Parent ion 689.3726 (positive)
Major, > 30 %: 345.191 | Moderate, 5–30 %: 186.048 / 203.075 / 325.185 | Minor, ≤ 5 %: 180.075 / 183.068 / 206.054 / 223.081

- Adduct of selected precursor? [2M+H]+
- So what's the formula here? C16H23F3N4O
- Functional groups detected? urea; pyrazole; trifluoromethyl
- What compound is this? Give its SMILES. CCn1ncc(NC(=O)NC2CCC3CCCC3C2)c1C(F)(F)F
- MS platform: Bruker timsTOF Pro 2
- CE: stepped 20/40/60 eV
- Collision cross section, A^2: 262.6
